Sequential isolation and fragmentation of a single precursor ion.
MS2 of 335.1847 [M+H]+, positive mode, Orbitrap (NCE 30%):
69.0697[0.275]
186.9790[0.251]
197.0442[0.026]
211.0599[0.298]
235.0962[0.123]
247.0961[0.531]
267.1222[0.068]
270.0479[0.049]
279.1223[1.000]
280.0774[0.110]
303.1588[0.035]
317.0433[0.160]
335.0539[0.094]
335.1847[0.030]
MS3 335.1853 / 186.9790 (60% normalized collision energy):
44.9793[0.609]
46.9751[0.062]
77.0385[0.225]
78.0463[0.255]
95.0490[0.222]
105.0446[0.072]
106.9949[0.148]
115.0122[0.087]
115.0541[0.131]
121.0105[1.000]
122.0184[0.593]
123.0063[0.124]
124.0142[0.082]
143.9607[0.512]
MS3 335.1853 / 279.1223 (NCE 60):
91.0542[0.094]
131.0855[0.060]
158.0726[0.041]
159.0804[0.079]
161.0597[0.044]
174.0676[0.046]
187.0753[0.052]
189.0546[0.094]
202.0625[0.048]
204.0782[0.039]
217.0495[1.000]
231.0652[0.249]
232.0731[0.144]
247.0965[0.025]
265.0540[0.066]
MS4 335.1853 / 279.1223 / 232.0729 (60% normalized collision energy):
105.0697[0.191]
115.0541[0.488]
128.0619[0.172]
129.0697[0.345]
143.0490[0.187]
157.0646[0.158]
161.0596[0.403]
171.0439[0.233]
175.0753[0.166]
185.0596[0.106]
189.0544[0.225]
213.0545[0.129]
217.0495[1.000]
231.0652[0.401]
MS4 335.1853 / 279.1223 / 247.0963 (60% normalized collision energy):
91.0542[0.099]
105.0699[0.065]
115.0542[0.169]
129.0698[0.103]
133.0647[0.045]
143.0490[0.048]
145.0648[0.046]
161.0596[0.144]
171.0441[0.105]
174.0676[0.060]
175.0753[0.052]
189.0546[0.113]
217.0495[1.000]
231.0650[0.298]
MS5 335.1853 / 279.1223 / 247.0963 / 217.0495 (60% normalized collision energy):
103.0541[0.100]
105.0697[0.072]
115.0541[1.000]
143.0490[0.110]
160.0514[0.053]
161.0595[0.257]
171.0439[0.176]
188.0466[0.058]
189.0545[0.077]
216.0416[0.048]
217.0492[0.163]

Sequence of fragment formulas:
C19H27O5+, minus C4H8 gives C15H19O5+, minus C2H7O gives C13H12O4+
C19H27O5+, minus C4H8 gives C15H19O5+, minus CH4O gives C14H15O4+, minus C2H6 gives C12H9O4+
Chemical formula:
C19H26O5
Tentative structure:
COC(=O)c1c2c(c(OC)c3c1CCC(C)(C)O3)OC(C)(C)CC2
